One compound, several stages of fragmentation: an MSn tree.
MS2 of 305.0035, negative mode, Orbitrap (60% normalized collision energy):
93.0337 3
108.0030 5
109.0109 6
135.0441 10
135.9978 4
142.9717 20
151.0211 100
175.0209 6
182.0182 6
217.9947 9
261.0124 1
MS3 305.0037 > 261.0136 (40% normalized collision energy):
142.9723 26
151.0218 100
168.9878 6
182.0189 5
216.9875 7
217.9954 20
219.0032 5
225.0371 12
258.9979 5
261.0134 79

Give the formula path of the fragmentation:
C15H10ClO3S- -(CO2)-> C14H10ClOS-
1. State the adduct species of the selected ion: [M-H]-
2. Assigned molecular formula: C15H11ClO3S
3. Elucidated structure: c1cc(C(C)=O)ccc1Sc1ccc(Cl)cc1C(=O)O
4. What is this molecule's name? 2-[(4-acetylphenyl)sulfanyl]-5-chlorobenzoic acid
